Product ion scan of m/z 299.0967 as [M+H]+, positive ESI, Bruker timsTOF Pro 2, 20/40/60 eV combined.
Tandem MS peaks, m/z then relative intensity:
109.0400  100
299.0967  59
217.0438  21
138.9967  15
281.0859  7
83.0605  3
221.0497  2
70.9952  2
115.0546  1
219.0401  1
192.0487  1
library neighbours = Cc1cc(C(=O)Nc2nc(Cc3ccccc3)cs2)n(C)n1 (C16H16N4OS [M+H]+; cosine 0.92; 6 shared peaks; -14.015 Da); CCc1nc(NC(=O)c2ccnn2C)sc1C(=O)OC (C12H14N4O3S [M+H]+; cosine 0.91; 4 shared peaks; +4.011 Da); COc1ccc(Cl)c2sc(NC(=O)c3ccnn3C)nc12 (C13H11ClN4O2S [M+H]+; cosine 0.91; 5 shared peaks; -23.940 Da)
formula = C15H14N4OS
neutral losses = H2O (water) to 281.0859
groups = amide, benzene ring, pyrazole, thiazole
smiles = Cn1nccc1C(=O)Nc1nc(Cc2ccccc2)cs1
